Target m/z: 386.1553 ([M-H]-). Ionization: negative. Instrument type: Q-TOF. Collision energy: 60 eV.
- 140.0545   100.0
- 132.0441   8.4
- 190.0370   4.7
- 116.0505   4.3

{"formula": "C20H25N3O3S", "fragments": "140.0545 C7H10NS-; 132.0441 C8H6NO-; 116.0505 C8H6N-", "groups": "amide, benzene ring, morpholine, thiazole", "smiles": "Cc1c(NC(=O)c2cnc(C(C)(C)C)s2)cccc1C(=O)N1CCOCC1"}
